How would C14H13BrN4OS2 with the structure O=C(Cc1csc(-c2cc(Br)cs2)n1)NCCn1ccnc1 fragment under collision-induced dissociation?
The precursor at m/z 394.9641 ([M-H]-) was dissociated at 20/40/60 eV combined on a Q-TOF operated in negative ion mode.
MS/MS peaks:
strong (>30%): 78.9182 [Br-] 394.9652 [C14H12BrN4OS2-]
medium (5-30%): 233.0476 257.9048 [C8H5BrNS2-]
weak (<5%): 208.0581 233.0610
CCS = 191.3
